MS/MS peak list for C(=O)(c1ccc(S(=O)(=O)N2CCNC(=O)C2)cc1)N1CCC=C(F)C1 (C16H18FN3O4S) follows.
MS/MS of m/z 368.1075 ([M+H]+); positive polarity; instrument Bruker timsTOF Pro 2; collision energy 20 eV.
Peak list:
176.089	2
239.049	5
267.044	94
268.039	2
270.060	4
285.055	7
311.087	4
340.114	94
368.108	100
